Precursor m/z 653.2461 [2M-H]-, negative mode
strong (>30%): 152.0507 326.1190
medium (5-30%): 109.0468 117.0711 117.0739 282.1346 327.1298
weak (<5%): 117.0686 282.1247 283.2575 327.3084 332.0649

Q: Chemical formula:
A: C19H18FNO3
Q: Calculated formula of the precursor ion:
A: C38H35F2N2O6-
Q: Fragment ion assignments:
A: 152.0507 C11H6N-; 117.0711 C9H9-
Q: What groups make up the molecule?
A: carboxylic acid; amide; benzene ring; pyrrolidine; aryl fluoride
Q: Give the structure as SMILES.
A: Cc1c(F)cccc1C(=O)N1CC(C(=O)O)C(c2ccccc2)C1
Q: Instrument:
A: Bruker timsTOF Pro 2
Q: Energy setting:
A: 40 eV
Q: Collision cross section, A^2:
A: 253.5
